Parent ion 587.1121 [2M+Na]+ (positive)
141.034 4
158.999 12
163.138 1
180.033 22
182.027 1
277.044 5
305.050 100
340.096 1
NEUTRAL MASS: 282.0609
FORMULA: C11H14N4OS2
PRECURSOR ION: C22H28N8NaO2S4+
SMILES: c1csc(Cn2nnnc2SCC2CCCO2)c1
INSTRUMENT: Bruker timsTOF Pro 2
COLLISION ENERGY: 40 eV
CCS: 229.1
